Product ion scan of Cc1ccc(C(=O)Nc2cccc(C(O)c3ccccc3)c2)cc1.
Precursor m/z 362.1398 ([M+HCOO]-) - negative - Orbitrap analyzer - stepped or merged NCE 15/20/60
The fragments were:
+++, 30-100%: 316.1340
++, 5-30%: 41.9980, 44.9976, 92.0499
+, 0-5%: 118.0293, 210.0919, 238.0869
